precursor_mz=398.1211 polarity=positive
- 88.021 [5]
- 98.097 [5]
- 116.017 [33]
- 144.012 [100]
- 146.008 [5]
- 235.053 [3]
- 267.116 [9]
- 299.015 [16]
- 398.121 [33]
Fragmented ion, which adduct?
[M+H]+
Neutral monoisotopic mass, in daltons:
397.1130
Write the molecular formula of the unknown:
C17H23N3O4S2
Best-matching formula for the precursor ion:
C17H24N3O4S2+
Product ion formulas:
299.015 C11H11N2O4S2+, 267.116 C13H19N2O2S+, 235.053 C11H11N2O2S+, 144.012 C5H6NO2S+, 116.017 C4H6NOS+, 98.097 C6H12N+, 88.021 C3H6NS+
Enter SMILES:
O=C(CN1CSCC1=O)Nc1ccc(S(=O)(=O)N2CCCCCC2)cc1
Instrument:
Bruker timsTOF Pro 2
Which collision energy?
20 eV
Collision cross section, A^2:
198.3
